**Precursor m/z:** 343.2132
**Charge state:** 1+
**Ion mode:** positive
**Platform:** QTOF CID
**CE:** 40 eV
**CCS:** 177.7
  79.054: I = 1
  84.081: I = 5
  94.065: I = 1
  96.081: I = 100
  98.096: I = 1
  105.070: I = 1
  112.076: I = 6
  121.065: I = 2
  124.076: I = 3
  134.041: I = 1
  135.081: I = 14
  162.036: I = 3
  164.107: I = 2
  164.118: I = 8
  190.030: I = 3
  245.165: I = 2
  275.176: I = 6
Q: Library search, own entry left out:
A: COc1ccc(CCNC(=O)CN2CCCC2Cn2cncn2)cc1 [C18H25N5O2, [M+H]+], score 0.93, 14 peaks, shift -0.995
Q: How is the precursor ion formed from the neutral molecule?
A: [M+H]+
Q: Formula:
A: C19H26N4O2
Q: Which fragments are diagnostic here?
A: 121.065 = methoxybenzyl
Q: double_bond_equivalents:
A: 9
Q: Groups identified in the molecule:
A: amide, methoxy, tertiary amine, benzene ring, pyrrolidine, pyrazole
Q: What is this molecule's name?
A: N-[2-(4-methoxyphenyl)ethyl]-2-{2-[(1H-pyrazol-1-yl)methyl]pyrrolidin-1-yl}acetamide
Q: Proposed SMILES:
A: COc1ccc(CCNC(=O)CN2CCCC2Cn2cccn2)cc1
